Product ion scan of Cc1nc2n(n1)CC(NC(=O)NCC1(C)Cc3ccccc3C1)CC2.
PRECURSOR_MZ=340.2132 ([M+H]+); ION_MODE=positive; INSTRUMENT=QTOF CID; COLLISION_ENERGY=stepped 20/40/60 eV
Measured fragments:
68.0494 21
78.0338 24
84.0555 22
91.0544 36
95.0604 23
97.0635 77
105.0701 26
110.0715 55
117.0701 61
130.0778 28
134.0717 30
136.0874 395
145.1016 105
153.1141 89
179.0934 852
340.2136 999
CCS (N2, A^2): 182.0
